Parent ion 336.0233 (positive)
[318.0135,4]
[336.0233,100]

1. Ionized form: [M+H]+
2. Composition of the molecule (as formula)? C16H8ClF2NO3
3. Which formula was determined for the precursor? C16H9ClF2NO3+
4. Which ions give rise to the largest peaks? 318.0135 C16H7ClF2NO2+
5. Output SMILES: O=C(O)c1cn(-c2ccc(F)cc2)c2cc(Cl)c(F)cc2c1=O
6. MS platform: Orbitrap ID-X
7. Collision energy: 20% (normalized)
